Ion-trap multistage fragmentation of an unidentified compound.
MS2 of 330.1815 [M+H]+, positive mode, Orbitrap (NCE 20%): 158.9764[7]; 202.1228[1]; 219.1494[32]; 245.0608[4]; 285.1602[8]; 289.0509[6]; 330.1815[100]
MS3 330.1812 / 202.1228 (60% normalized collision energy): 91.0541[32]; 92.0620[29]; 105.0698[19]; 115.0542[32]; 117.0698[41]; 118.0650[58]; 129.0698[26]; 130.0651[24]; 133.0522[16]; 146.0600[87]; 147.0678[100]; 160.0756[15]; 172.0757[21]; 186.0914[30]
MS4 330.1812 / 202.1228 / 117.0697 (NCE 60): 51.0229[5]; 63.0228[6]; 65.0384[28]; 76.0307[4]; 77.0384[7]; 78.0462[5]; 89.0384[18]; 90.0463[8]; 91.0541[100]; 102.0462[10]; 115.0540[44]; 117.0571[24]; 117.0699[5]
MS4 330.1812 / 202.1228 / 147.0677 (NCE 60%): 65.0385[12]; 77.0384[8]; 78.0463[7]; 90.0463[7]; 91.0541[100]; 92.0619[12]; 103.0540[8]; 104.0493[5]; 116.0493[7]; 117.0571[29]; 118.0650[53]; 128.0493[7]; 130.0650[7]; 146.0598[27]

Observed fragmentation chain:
C18H24N3O3+, minus C5H8N2O2 gives C13H16NO+, minus C4H7NO gives C9H9+
C18H24N3O3+, minus C5H8N2O2 gives C13H16NO+, minus C4H7 gives C9H9NO+
Q: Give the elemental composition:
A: C18H23N3O3
Q: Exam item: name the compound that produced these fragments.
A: Lenalidomide-C5-NH2
Q: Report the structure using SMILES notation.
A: NCCCCCc1cccc2c1CN(C1CCC(=O)NC1=O)C2=O
